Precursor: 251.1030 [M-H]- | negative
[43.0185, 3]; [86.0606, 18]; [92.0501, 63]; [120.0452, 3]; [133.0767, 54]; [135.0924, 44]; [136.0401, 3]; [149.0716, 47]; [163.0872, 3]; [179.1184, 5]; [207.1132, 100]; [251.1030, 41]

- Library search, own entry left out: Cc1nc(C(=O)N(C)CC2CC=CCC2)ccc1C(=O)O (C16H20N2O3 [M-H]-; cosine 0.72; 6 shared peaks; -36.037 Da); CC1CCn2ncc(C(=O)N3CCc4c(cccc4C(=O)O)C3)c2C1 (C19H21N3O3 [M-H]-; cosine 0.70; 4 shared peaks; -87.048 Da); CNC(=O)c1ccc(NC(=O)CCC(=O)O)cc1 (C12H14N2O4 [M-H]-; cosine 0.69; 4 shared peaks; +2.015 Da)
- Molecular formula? C12H16N2O4
- Neutral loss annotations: CO2 (carbon dioxide) to 207.1132
- Assigned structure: Cc1nc(C(=O)N(C)CC(C)O)ccc1C(=O)O
- Which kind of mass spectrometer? Orbitrap ID-X
- Energy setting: NCE 20/30/60 merged
